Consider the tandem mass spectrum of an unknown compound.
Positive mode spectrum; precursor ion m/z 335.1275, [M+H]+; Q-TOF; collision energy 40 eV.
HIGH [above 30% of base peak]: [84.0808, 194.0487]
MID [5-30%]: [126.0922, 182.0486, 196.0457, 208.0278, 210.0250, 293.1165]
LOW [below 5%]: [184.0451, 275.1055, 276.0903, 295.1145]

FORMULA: C16H19ClN4O2
NAME: 1-acetyl-N-(7-chloro-1-methyl-1H-1,3-benzodiazol-2-yl)-3-methylpyrrolidine-3-carboxamide
SMILES: CC(=O)N1CCC(C)(C(=O)Nc2nc3cccc(Cl)c3n2C)C1
